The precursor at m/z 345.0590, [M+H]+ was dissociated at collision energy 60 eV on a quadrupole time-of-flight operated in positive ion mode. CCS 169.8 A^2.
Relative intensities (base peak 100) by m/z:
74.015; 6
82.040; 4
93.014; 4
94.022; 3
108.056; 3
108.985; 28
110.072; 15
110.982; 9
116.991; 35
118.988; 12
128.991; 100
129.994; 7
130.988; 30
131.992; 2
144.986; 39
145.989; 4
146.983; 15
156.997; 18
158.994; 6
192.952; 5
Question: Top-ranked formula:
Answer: C13H14ClFN4O2S
Question: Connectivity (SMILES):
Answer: O=S(=O)(NCCn1cnnc1C1CC1)c1c(F)cccc1Cl
